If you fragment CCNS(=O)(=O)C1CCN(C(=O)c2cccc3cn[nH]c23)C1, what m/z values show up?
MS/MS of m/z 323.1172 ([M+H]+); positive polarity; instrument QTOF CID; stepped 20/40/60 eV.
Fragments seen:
90.0344:158 117.0452:193[C7H5N2+] 145.0405:999[C8H5N2O+] 323.1176:126[C14H19N4O3S+]
